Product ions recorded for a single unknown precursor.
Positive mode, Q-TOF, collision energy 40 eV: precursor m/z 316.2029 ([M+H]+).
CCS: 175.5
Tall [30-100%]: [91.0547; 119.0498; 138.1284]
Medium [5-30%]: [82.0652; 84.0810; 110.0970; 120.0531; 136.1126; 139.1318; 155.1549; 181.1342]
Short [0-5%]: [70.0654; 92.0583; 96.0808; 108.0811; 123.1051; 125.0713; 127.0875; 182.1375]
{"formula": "C18H25N3O2", "smiles": "C=C(C)CN1CCC(NC(=O)NC2COc3ccccc32)CC1", "name": "3-(2,3-dihydro-1-benzofuran-3-yl)-1-[1-(2-methylprop-2-en-1-yl)piperidin-4-yl]urea"}
